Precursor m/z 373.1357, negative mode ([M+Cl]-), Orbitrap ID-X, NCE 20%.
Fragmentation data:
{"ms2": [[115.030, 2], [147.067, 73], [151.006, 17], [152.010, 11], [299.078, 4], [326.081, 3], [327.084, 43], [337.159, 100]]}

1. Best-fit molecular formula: C15H20F2N6O
2. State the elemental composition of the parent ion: C15H20ClF2N6O-
3. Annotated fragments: 337.159 C15H19F2N6O-, 147.067 C7H7N4-
4. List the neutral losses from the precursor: ClH (hydrogen chloride) to 337.159
5. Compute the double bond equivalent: 8
6. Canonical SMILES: Cc1cc2nccc(NC(=O)NC3CCN(CC(F)F)CC3)n2n1
